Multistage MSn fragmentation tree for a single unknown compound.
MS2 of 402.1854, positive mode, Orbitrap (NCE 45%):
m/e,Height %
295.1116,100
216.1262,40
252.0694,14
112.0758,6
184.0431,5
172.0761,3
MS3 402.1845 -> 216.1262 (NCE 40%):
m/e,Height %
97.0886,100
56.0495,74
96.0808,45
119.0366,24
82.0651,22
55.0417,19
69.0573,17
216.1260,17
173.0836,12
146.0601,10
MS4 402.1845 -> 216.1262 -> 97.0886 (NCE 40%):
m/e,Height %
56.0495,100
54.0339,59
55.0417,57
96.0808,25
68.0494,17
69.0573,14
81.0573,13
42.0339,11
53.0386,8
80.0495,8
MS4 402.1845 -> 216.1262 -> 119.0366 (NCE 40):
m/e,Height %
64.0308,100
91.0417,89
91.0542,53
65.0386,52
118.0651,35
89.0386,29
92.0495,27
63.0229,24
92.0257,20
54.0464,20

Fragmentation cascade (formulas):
C21H28N3O3S+ -(C8H12NO2S)-> C13H16N2O+ -(C7H5NO)-> C6H11N+
C21H28N3O3S+ -(C8H12NO2S)-> C13H16N2O+ -(C6H11N)-> C7H5NO+
{"adduct": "[M+H]+", "formula": "C21H27N3O3S", "smiles": "Cc1cccc(CCN2CCC(C(=O)c3ccc(NS(C)(=O)=O)cc3)CC2)n1"}
